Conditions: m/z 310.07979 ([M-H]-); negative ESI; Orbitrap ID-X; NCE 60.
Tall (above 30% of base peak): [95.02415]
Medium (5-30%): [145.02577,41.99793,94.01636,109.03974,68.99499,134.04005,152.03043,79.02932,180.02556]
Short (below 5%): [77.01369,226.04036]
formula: C14H12F3N3O2
groups: amide; methoxy; benzene ring; pyrimidine; trifluoromethyl
smiles: COc1ncc(C(=O)NCc2ccccc2C(F)(F)F)cn1
name: 2-METHOXY-N-{[2-(TRIFLUOROMETHYL)PHENYL]METHYL}PYRIMIDINE-5-CARBOXAMIDE
